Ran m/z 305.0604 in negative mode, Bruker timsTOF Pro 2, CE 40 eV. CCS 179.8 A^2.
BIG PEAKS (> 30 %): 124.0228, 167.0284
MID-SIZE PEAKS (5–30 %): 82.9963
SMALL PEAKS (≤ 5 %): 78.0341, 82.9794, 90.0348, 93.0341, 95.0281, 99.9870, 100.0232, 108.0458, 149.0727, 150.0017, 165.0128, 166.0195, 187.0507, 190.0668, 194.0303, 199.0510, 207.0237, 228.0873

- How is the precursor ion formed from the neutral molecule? [M-H]-
- MolecularFormula: C14H14N2O4S
- Connectivity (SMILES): Cc1cc(CNC(=O)c2csc(C3CC3)n2)oc1C(=O)O
